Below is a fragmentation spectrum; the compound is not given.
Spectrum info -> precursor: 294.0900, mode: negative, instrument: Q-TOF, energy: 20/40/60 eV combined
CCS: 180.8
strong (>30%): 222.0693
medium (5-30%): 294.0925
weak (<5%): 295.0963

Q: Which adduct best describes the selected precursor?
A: [M-H]-
Q: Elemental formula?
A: C15H18ClNO3
Q: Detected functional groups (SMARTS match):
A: carboxylic acid; amide; benzene ring; aryl chloride
Q: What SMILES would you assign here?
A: Cc1cccc(C(=O)N(CCC(=O)O)CC2CC2)c1Cl
Q: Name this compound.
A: 3-[1-(2-chloro-3-methylphenyl)-N-(cyclopropylmethyl)formamido]propanoic acid
